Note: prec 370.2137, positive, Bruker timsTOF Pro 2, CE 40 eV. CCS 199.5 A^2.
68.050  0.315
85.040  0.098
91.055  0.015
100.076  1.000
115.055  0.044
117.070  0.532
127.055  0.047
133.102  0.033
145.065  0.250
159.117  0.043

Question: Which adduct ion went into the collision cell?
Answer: [M+H]+
Question: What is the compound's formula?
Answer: C21H27N3O3
Question: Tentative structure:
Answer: COC1CC(c2nnc(C)o2)N(C(=O)CC=Cc2ccc(C(C)C)cc2)C1
